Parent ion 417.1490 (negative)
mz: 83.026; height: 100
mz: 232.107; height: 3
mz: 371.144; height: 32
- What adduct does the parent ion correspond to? [M+HCOO]-
- What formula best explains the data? C15H19F3N6O2
- Which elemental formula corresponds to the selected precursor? C16H20F3N6O4-
- Annotated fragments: 371.144 C15H18F3N6O2-, 232.107 C10H13F3N3-, 83.026 C3H3N2O-
- Candidate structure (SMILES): Cc1nc(CNC(=O)N(C)CC2CCc3nc(C(F)(F)F)cn3C2)no1
- Instrument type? Bruker timsTOF Pro 2
- Energy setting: 20 eV
- CCS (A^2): 191.0
